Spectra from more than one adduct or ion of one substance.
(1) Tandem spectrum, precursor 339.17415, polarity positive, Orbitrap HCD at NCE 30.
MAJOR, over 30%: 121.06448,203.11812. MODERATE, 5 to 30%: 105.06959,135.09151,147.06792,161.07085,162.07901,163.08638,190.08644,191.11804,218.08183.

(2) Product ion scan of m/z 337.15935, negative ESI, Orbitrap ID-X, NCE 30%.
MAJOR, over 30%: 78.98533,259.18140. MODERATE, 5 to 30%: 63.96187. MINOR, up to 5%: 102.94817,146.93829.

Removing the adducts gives 338.1669 from 339.17415 as [M+H]+; 338.1666 from 337.15935 as [M-H]-.
- Candidate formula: C17H26N2O3S
- Write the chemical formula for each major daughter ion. from the [M+H]+ precursor, 203.11812 C12H15N2O+; 147.06792 C9H9NO+; 135.09151 C8H11N2+; 121.06448 C8H9O+; 105.06959 C8H9+
- Best-matching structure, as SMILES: CC(NC(=O)CN(C1CCCCC1)S(C)(=O)=O)c1ccccc1
